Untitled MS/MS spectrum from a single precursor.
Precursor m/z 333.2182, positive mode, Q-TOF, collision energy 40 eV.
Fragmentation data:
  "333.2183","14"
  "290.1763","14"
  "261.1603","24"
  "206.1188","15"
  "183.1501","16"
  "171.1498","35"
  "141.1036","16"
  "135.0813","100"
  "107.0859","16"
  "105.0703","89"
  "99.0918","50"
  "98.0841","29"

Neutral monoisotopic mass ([M+H]+): 333.2182 - 1.0073 = 332.2109 Da
Against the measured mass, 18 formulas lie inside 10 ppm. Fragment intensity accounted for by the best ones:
C12H28N8OS +0.7 ppm, 100%
C19H28N2O3 +2.8 ppm, 100%
C13H29N6O2P +5.9 ppm, 96%
C12H25FN8O2 +7.4 ppm, 96%
Result: C19H28N2O3 (+2.8 ppm, RDBE 7). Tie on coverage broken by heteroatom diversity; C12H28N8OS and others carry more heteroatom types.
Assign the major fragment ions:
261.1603 C15H21N2O2+, loss of C4H8O
183.1501 C10H19N2O+, loss of C9H10O2
171.1498 C9H19N2O+, loss of C10H10O2
141.1036 C7H13N2O+, loss of C12H16O2
135.0813 C9H11O+, loss of C10H18N2O2
107.0859 C8H11+, loss of C11H18N2O3
105.0703 C8H9+, loss of C11H20N2O3
99.0918 C5H11N2+, loss of C14H18O3
98.0841 C5H10N2+, loss of C14H19O3
Interpreted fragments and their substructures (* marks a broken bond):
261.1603 *CN1CCN(C(=O)COc2cc(C)cc(C)c2)CC1
171.1498 *N1CCN(CC2CCOC2)CC1
141.1036 *CC(=O)N1CCN(C*)CC1
135.0813 *COc1cc(C)cc(C)c1
The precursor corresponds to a C19H28N2O3 species with structure Cc1cc(C)cc(OCC(=O)N2CCN(CC3CCOC3)CC2)c1.
